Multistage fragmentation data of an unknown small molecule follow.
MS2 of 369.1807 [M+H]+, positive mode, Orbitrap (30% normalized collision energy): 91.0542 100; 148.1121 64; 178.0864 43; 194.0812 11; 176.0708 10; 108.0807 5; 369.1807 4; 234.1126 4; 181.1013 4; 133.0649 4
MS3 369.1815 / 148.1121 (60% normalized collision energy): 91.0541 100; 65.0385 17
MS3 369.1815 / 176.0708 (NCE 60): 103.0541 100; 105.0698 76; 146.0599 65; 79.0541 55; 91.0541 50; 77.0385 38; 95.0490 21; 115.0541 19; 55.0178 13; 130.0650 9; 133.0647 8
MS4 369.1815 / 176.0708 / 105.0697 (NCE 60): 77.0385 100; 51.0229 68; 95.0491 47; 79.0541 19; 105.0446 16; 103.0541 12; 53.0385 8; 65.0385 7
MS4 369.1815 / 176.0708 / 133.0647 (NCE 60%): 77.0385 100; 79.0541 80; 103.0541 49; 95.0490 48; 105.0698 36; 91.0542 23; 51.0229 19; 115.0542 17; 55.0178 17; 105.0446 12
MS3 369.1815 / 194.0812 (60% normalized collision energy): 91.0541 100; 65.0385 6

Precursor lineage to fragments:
C21H25N2O4+, minus C11H11NO4 gives C10H14N+
C21H25N2O4+, minus C11H15NO2 gives C10H10NO2+, minus CHNO gives C9H9O+
C21H25N2O4+, minus C11H13NO gives C10H12NO3+
{"formula": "C21H24N2O4", "smiles": "CC1(C)OC(C(=O)NCc2ccccc2)C(C(=O)NCc2ccccc2)O1"}
